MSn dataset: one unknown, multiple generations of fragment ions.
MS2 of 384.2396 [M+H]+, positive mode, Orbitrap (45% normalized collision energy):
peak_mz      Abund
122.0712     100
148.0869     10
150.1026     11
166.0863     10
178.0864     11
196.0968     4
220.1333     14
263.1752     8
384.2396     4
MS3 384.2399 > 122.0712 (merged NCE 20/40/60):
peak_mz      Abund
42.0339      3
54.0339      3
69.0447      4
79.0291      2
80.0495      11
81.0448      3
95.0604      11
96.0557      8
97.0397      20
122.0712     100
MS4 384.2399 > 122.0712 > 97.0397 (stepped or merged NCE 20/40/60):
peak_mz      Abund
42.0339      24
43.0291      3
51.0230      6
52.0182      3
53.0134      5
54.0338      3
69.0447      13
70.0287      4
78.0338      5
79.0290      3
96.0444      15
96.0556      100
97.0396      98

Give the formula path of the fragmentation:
C21H30N5O2+ -(C15H22N2O2)-> C6H8N3+
Formula: C21H29N5O2
Smiles: c1cnc(N2CCN(CCCCN3C(=O)C4C5CCC(C5)C4C3=O)CC2)nc1
Name: Tandospirone
